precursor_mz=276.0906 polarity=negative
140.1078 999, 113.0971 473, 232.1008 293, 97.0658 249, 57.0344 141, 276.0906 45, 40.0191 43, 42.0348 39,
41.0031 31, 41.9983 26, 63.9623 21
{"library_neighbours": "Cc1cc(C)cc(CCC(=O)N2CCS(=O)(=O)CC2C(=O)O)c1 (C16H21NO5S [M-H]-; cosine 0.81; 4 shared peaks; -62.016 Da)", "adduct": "[M-H]-", "candidate_formulas": "C11H19NO5S (-1.9 ppm), C7H13ClFN9 (+4.4 ppm), C10H17FN3O3P (-4.6 ppm); 12 CHNOPSFCl formulas within 5 ppm", "formula": "C11H19NO5S", "groups": "carboxylic acid, amide, sulfone", "smiles": "CCCCCC(=O)N1CCS(=O)(=O)CC1C(=O)O", "instrument": "Orbitrap ID-X, MSn scans merged into one pseudo-MS2", "collision_energy": "stepped or merged NCE 15/20/40/60"}
